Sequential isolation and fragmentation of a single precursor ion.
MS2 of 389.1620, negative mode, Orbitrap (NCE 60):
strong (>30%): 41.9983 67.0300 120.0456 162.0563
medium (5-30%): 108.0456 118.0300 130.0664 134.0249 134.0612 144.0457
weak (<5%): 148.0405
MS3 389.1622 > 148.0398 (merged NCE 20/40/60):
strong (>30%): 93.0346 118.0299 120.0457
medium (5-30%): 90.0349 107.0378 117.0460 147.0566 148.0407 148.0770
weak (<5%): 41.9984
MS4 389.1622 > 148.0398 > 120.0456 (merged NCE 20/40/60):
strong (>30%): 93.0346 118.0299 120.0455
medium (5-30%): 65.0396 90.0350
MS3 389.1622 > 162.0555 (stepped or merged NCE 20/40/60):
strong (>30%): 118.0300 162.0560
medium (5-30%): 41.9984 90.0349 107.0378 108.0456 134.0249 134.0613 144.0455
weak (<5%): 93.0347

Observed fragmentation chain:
C22H21N4O3- -(C14H15N3O)-> C8H6NO2- -(CO)-> C7H6NO-
C22H21N4O3- -(C13H13N3O)-> C9H8NO2-
How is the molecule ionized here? [M-H]-. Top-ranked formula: C22H22N4O3. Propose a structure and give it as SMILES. CC1Oc2ccccc2N(CC(=O)NCc2ccccc2Cn2ccnc2)C1=O.
